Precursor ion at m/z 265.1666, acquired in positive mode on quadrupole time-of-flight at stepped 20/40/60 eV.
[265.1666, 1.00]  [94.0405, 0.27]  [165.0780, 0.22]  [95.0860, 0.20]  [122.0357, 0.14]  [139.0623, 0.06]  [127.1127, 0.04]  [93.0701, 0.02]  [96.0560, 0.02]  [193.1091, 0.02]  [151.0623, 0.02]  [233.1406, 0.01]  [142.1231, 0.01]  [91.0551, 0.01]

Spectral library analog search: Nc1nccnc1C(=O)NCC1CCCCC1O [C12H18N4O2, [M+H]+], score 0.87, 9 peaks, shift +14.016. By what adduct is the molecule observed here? [M+H]+. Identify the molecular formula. C13H20N4O2. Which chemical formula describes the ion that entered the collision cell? C13H21N4O2+. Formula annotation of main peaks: 165.0780 C7H9N4O+, 95.0860 C7H11+, 94.0405 C4H4N3+. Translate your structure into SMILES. COC1(C)CC(NC(=O)c2nccnc2N)C1(C)C.
